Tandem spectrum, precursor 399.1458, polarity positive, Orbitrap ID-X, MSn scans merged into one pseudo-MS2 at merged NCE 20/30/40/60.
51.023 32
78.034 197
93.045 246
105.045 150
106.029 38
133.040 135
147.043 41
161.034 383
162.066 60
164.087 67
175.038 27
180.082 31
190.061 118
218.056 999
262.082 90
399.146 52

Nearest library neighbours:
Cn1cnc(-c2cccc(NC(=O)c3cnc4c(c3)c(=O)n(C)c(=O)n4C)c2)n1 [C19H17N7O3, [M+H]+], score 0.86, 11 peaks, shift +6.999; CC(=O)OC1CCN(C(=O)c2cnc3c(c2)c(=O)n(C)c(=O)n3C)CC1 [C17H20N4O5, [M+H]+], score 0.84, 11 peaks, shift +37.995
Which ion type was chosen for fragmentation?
[M+H]+
Possible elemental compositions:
C20H19FN4O4 (-1.3 ppm), C10H25F2N4O8P (+1.8 ppm), C19H23FO8 (+2.1 ppm), C20H22ClF3N2O (+3.1 ppm); 76 CHNOPSFCl formulas within 5 ppm
Suggest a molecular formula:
C20H19FN4O4
Fragmentation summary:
262.082 C12H12N3O4+; 218.056 C10H8N3O3+; 190.061 C9H8N3O2+; 164.087 C10H11FN+; 161.034 C8H5N2O2+
SMILES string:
Cn1c(=O)c2cc(C(=O)N3CCOC(c4ccccc4F)C3)cnc2n(C)c1=O
